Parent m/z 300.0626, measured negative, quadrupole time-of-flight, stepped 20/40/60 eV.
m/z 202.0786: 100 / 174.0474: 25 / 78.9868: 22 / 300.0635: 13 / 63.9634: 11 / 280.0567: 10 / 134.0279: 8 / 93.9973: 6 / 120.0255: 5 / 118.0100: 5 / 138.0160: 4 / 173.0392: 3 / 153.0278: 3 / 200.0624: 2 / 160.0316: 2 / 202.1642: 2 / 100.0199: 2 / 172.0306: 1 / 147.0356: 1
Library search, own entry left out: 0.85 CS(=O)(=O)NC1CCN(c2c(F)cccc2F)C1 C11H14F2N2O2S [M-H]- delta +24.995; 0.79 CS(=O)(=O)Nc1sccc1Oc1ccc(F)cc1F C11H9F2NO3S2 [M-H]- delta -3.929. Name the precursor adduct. [M-H]-. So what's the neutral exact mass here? 301.0697. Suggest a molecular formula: C12H13F2N3O2S. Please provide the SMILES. N1(c2c(F)cc(C#N)cc2F)CCC(NS(C)(=O)=O)C1.
